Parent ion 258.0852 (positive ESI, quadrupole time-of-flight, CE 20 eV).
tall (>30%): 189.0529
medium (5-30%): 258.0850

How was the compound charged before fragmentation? [M+H]+
Which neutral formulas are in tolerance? C6H16FN5OS2 (-0.4 ppm), C11H10F3N3O (+1.3 ppm), C8H17ClFN3OS (+5.6 ppm), C10H15ClF3NO (-5.8 ppm), C6H13F2N5O2S (+8.3 ppm); 21 CHNOPSFCl formulas within 10 ppm
What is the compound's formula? C11H10F3N3O
Connectivity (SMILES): FC(F)(F)COc1cccc(Cn2ccnn2)c1
